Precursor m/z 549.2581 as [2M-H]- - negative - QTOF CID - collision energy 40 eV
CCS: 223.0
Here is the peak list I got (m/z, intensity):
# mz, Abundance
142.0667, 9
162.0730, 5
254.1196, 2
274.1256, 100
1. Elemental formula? C13H19F2NO3
2. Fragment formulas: 274.1256 C13H18F2NO3-
3. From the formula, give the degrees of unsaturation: 4
4. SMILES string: O=C(NC1CCCC1C(=O)O)C1CCC(F)(F)CC1
